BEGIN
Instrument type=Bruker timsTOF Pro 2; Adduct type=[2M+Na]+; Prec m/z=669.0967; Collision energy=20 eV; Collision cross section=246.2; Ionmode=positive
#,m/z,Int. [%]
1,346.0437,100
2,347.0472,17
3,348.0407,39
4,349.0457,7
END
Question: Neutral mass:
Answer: 323.0536
Question: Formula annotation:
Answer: C13H13ClF3NO3
